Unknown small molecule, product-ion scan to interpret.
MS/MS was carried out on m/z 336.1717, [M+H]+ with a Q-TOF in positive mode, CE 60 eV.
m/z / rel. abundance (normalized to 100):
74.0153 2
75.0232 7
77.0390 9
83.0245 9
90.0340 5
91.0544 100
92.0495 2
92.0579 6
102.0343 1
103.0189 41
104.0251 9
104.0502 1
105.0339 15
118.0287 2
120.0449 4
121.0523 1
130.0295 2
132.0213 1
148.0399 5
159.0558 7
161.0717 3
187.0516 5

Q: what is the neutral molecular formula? C20H21N3O2
Any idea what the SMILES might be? Cc1noc(-c2ccc(C(=O)NC(C)CCc3ccccc3)cc2)n1
